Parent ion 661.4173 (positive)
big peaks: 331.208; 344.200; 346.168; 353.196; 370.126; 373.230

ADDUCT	[2M+H]+
FORMULA	C18H26N4O2
RDBE	8
INSTRUMENT	Bruker timsTOF Pro 2
COLLISION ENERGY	20 eV
CCS	246.3
